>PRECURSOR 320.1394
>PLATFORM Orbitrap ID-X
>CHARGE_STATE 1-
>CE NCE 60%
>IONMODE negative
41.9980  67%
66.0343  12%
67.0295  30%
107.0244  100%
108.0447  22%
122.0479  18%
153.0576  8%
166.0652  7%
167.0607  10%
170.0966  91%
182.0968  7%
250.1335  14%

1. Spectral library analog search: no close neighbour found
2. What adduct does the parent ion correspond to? [M-H]-
3. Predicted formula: C19H19N3O2
4. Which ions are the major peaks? 170.0966 C12H12N-; 107.0244 C5H3N2O-; 41.9980 CNO-
5. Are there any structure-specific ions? 41.9980 = cyanate
6. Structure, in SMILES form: CCCc1cc(C(=O)NN=Cc2ccc(C)o2)c2ccccc2n1
